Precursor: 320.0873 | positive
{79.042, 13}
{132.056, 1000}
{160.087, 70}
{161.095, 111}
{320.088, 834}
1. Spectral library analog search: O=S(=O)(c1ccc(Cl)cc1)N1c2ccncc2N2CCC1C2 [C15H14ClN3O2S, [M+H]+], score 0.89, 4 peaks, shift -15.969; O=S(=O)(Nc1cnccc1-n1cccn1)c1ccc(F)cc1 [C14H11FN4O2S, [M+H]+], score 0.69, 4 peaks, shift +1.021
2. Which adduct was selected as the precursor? [M+H]+
3. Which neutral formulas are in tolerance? C13H19FNO3PS (-2.2 ppm), C15H14FN3O2S (+3.0 ppm), C7H19ClFN7S2 (-4.9 ppm); 68 CHNOPSFCl formulas within 10 ppm
4. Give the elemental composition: C15H14FN3O2S
5. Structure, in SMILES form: O=S(=O)(c1ccccc1F)N1c2ccncc2N2CCC1C2
6. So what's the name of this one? 8-(2-fluorobenzenesulfonyl)-1,4,8-triazatricyclo[7.2.1.0,2,7]dodeca-2,4,6-triene
7. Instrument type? Bruker timsTOF Pro 2
8. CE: 20/40/60 eV combined
9. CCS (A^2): 165.6
